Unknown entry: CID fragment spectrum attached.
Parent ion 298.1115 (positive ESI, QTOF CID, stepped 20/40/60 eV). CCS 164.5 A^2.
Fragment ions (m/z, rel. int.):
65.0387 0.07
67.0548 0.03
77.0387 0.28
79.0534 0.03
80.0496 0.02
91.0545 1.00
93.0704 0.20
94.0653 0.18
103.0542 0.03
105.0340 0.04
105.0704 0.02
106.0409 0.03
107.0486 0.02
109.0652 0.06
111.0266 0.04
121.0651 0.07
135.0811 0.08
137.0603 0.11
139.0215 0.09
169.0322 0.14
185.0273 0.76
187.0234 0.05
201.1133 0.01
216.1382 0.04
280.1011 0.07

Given [M+H]+, one obtains M = 298.1115 - 1.0073 = 297.1042 Da.
There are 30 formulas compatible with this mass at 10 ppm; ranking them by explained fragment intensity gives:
C14H19NO4S +2.5 ppm, 96%
C8H20N5O3PS +6.0 ppm, 93%
C12H13F2N5O2 +1.7 ppm, 91%
C15H12FN5O +5.5 ppm, 86%
Scoring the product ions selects C14H19NO4S (mass error +2.5 ppm, RDBE 6).
Assign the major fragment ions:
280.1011 C14H18NO3S+, loss of water (H2O)
185.0273 C8H9O3S+, loss of C6H11NO
169.0322 C8H9O2S+, loss of C6H11NO2
139.0215 C7H7OS+, loss of C7H13NO3
94.0653 C6H8N+, loss of C8H12O4S
93.0704 C7H9+, loss of C7H11NO4S
91.0545 C7H7+, loss of C7H13NO4S
77.0387 C6H5+, loss of C8H15NO4S; phenyl
65.0387 C5H5+, loss of C9H15NO4S
Candidate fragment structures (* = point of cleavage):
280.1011 *C1(C2CC2)CN(S(=O)(=O)c2cc(C)ccc2OC)C1
185.0273 *S(=O)(=O)c1cc(C)ccc1OC
94.0653 *N1CC(*)(C2CC2)C1
93.0704 *c1ccc(C)cc1*
The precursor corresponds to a C14H19NO4S species with structure COc1ccc(C)cc1S(=O)(=O)N1CC(O)(C2CC2)C1.
